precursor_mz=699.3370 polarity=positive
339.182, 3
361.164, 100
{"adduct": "[2M+Na]+", "neutral_mass": "338.1743", "formula": "C19H22N4O2", "rdbe": "11", "instrument": "Bruker timsTOF Pro 2", "collision_energy": "20 eV", "ccs": "257.7"}
